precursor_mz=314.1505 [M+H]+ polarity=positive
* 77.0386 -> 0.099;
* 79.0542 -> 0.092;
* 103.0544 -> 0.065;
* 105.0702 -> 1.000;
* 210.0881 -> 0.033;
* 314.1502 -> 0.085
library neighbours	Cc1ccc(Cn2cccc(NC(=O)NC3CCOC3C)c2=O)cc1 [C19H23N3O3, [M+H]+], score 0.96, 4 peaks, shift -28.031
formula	C17H19N3O3
fragments	105.0702 C8H9+; 79.0542 C6H7+; 77.0386 C6H5+
groups	methoxy; carbamate; benzene ring
name	methyl 2-[(4-methylphenyl)methyl]-3-oxo-2H,3H,5H,6H,7H,8H-pyrido[4,3-c]pyridazine-6-carboxylate
smiles	COC(=O)N1CCc2nn(Cc3ccc(C)cc3)c(=O)cc2C1
instrument	Bruker timsTOF Pro 2
collision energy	stepped 20/40/60 eV
ccs	175.7
